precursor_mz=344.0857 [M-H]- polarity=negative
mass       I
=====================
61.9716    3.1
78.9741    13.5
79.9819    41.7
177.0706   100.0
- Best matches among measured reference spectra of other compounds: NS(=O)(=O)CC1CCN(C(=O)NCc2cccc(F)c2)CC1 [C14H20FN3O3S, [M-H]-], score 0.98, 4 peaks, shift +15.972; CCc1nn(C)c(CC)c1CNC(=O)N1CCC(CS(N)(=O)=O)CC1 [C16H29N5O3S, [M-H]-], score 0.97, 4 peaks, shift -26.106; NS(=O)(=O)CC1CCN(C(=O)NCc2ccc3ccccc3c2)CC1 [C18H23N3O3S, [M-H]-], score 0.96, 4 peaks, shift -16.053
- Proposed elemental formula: C14H20ClN3O3S
- MS2 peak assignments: 177.0706 C6H13N2O2S-, 79.9819 H2NO2S-, 78.9741 HNO2S-, 61.9716 NOS-
- Notes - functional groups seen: sulfonamide; urea; benzene ring; piperidine; aryl chloride
- What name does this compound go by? N-[(3-chlorophenyl)methyl]-4-(sulfamoylmethyl)piperidine-1-carboxamide
- Predicted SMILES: NS(=O)(=O)CC1CCN(C(=O)NCc2cccc(Cl)c2)CC1
- Instrument: Bruker timsTOF Pro 2
- Energy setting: 40 eV
- CCS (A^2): 180.8
